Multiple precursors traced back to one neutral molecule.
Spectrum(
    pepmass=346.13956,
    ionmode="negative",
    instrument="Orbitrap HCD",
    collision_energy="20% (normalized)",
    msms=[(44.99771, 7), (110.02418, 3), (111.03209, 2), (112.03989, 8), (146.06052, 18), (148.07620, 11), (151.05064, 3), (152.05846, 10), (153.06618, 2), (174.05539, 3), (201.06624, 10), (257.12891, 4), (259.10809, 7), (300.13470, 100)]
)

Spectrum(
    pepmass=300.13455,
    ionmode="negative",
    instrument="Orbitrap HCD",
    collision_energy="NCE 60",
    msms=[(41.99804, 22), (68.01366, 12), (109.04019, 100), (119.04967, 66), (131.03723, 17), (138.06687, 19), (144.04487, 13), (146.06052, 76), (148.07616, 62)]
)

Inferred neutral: 301.1414 from 346.13956 as [M+HCOO]-, 301.1418 from 300.13455 as [M-H]-
1. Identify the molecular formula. C16H19N3O3
2. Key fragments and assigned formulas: from the [M-H]- precursor, 148.07616 C9H10NO-; 146.06052 C9H8NO-; 119.04967 C8H7O-; 109.04019 C5H5N2O-; 41.99804 CNO-
3. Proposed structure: CCc1onc(C)c1NC(=O)N1CCc2ccc(O)cc2C1
